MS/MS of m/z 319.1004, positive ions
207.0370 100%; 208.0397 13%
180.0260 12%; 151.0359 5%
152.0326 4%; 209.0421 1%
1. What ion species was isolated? [M+H]+
2. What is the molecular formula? C15H12F2N4O2
3. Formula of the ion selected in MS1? C15H13F2N4O2+
4. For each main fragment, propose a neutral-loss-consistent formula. 207.0370 C10H5F2N2O+
5. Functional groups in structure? amide; benzene ring; pyrazole; aryl fluoride
6. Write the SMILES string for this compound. Cc1cc(CNC(=O)c2c[nH]nc2-c2c(F)cccc2F)no1
7. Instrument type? Bruker timsTOF Pro 2
8. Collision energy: 40 eV
9. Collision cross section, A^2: 167.9
